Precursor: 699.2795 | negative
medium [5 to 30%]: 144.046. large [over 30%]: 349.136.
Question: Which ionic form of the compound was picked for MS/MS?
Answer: [2M-H]-
Question: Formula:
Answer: C21H19FN2O2
Question: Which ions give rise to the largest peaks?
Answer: 349.136 C21H18FN2O2-
Question: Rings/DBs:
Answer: 13
Question: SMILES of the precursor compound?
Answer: c1(F)ccc(C2CCC(NC(=O)c3cc4ccccc4c(=O)[nH]3)C2)cc1
Question: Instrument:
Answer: Bruker timsTOF Pro 2
Question: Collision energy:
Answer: 40 eV
Question: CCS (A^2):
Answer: 258.3
